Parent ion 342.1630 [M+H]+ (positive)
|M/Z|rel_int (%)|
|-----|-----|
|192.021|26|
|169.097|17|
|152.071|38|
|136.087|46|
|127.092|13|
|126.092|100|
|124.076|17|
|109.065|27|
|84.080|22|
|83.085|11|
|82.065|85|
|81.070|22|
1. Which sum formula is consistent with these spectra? C16H21F2N3O3
2. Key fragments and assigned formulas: 152.071 C8H10NO2+; 136.087 C7H10N3+; 126.092 C7H12NO+; 109.065 C7H9O+; 82.065 C5H8N+
3. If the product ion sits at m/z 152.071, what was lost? C8H12F2N2O
4. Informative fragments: 84.080 = tetrahydropyridinium (piperidine type)
5. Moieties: amide; urea; benzene ring; piperidine; aryl fluoride
6. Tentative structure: Fc1ccc(OCCNC(=O)N2CCC(CC(N)=O)CC2)c(F)c1
7. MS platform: Bruker timsTOF Pro 2
8. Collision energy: 40 eV
9. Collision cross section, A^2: 179.0
